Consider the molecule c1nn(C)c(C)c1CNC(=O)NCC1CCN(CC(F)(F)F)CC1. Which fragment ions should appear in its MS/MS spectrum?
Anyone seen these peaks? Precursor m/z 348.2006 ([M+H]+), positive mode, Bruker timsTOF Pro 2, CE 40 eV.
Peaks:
[97.076, 76] C5H9N2+;
[109.077, 100];
[126.053, 3] C4H7F3N+;
[152.083, 3] C7H10N3O+;
[180.100, 20] C8H13F3N+;
[223.106, 18] C9H14F3N2O+
CCS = 173.9
